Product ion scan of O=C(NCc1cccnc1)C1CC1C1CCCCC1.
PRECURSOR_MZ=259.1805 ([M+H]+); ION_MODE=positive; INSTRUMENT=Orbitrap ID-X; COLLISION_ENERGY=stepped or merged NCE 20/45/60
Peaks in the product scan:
- Abundant [30-100%]: 259.1809 [C16H23N2O+]
- Less abundant [5-30%]: 55.0177 [C3H3O+] / 67.0541 [C5H7+] / 81.0697 [C6H9+] / 91.0541 [C7H7+] / 92.0493 [C6H6N+] / 93.0571 [C6H7N+] / 107.0602 [C6H7N2+] / 109.0760 [C6H9N2+]
- Low abundance [0-5%]: 55.0541 [C4H7+] / 79.0540 [C6H7+] / 105.0697 [C8H9+] / 107.0854 [C8H11+] / 133.1012 [C10H13+] / 145.0760 [C9H9N2+] / 163.0866 [C9H11N2O+]
